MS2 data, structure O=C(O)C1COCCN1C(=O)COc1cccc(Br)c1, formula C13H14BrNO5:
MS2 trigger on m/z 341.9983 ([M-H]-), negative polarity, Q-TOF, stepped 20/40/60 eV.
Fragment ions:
#m/z;相対強度;帰属
78.918;29;Br-
170.945;100;C6H4BrO-
210.939;7;C8H4BrO2-
228.950;26;
341.998;5;C13H13BrNO5-
